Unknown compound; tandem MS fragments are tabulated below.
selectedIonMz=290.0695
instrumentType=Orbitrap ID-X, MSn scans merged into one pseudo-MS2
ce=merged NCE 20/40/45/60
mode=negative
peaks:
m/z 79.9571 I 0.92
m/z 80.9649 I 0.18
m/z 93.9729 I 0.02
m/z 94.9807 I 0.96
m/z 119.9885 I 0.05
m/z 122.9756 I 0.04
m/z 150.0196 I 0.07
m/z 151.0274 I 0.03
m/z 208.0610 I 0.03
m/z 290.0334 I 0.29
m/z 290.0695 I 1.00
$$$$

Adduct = [M-H]-
Neutral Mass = 291.0777
Fragments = 94.9807 CH3O3S-; 80.9649 HO3S-; 79.9571 O3S-
Diagnostic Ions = 79.9571 = SO3 radical anion
Formula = C11H17NO6S
Rdbe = 4
Smiles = COc1cc(NCC(O)CS(=O)(=O)O)cc(OC)c1
Name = 3-((3,5-Dimethoxyphenyl)amino)-2-hydroxypropane-1-sulfonic acid
